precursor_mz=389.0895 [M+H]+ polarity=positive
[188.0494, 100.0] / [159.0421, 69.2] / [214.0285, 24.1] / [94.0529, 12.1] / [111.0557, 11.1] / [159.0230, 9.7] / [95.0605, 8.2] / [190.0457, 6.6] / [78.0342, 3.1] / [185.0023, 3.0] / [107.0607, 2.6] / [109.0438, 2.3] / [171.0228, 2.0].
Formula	C15H15F3N4O3S
Groups	sulfonamide, urea, benzene ring, pyridine, trifluoromethyl
Smiles	CNS(=O)(=O)c1ccc(NC(=O)NCc2cccc(C(F)(F)F)c2)nc1
Instrument	Bruker timsTOF Pro 2
Collision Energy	40 eV
Ccs	190.9
